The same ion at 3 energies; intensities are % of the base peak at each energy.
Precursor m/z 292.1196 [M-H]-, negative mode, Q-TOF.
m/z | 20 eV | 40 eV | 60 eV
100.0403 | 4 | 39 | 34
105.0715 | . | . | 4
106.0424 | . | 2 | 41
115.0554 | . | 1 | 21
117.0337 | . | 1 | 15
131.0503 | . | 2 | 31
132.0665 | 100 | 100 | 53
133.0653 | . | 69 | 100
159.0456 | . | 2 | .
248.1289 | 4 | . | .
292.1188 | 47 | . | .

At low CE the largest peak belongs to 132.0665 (C5H10NO3-); by high CE, 133.0653 (C9H9O-) is largest.
1. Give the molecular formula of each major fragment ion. 133.0653 C9H9O-; 132.0665 C5H10NO3-; 131.0503 C9H7O-; 117.0337 C8H5O-; 115.0554 C9H7-; 106.0424 C7H6O-; 100.0403 C4H6NO2-
2. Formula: C15H19NO5
3. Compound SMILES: COCCC(NC(=O)C1CCOc2ccccc21)C(=O)O
